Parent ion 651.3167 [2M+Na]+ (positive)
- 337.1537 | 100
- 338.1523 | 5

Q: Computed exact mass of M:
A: 314.1630
Q: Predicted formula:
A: C18H22N2O3
Q: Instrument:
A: Bruker timsTOF Pro 2
Q: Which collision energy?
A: 20/40/60 eV combined
Q: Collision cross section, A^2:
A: 273.0
